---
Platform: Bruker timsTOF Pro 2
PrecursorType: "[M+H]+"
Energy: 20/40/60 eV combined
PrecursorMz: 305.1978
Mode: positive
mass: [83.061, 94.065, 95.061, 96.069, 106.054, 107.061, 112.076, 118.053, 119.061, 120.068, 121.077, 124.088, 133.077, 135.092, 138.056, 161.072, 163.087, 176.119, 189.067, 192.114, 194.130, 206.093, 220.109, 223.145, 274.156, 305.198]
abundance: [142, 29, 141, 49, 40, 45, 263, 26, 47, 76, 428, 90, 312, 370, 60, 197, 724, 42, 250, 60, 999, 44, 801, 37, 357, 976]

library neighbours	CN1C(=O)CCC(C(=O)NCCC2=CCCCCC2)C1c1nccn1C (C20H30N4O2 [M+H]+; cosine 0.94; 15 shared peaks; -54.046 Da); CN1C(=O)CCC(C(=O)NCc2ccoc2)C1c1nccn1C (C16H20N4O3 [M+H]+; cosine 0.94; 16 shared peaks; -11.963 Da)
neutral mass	304.1899
formula	C16H24N4O2
fragments	220.109 C11H14N3O2+, 194.130 C10H16N3O+, 163.087 C9H11N2O+, 135.092 C8H11N2+, 121.077 C7H9N2+
groups	amide, lactam, imidazole
smiles	CCC=CCNC(=O)C1CCC(=O)N(C)C1c1nccn1C
